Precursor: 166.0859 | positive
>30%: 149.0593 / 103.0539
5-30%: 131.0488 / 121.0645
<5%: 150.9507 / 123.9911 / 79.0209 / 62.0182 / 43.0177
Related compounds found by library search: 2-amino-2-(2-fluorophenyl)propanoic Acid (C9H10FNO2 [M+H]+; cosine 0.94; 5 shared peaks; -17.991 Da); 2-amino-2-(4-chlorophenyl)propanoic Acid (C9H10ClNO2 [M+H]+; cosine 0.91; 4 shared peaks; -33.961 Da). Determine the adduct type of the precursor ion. [M+H]+. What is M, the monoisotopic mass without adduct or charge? 165.0790. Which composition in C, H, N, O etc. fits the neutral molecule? C9H11NO2. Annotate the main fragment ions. 149.0593 C9H9O2+, 121.0645 C8H9O+, 103.0539 C8H7+. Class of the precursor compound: Carboxylic acids and derivatives. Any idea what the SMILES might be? CC(N)(C(=O)O)c1ccccc1. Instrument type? Orbitrap ID-X. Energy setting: NCE 20.
